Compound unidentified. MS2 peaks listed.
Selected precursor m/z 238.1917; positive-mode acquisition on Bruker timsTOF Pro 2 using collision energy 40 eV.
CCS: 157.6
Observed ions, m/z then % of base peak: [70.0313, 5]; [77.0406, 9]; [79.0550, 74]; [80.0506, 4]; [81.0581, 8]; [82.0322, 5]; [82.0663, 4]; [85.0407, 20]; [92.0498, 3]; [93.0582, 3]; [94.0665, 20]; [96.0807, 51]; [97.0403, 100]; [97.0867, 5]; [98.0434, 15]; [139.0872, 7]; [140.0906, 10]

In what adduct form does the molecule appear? [M+H-CH3OH]+. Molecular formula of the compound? C14H27N3O2. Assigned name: rac-(1R,5S)-1-amino-N-(2-ethyl-2-methoxybutyl)-3-azabicyclo[3.2.0]heptane-3-carboxamide. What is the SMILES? C12(N)CCC1CN(C(=O)NCC(CC)(CC)OC)C2.
